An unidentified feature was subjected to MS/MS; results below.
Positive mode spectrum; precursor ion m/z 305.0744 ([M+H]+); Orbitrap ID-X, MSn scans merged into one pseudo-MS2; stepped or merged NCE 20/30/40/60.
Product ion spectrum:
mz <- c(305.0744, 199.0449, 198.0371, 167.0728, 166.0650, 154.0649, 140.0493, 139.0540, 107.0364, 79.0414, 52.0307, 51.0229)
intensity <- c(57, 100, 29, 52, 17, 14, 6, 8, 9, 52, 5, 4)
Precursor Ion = C18H13N2OS+
Formula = C18H12N2OS
Smiles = O=C(c1ccncc1)N1c2ccccc2Sc2ccccc21
